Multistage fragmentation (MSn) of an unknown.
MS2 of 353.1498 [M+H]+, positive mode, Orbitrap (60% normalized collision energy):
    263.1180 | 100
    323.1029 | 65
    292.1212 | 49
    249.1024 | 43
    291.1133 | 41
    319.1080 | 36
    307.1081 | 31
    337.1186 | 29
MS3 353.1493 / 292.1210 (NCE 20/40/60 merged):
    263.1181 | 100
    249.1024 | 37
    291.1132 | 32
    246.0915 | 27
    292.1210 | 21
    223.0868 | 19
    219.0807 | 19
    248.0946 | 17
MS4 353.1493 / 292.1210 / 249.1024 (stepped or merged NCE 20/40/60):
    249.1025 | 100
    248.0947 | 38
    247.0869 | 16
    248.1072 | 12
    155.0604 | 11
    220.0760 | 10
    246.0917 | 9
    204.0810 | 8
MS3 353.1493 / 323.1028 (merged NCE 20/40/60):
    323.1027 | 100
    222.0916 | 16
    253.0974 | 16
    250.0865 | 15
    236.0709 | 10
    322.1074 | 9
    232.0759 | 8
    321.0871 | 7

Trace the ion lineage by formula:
C20H21N2O4+, minus C2H5O2 gives C18H16N2O2+, minus C2H3O gives C16H13N2O+
C20H21N2O4+, minus C2H6 gives C18H15N2O4+
So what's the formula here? C20H20N2O4
What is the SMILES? COc1cc(-c2cc(-c3cccc(O)c3)cnc2N)cc(OC)c1OC
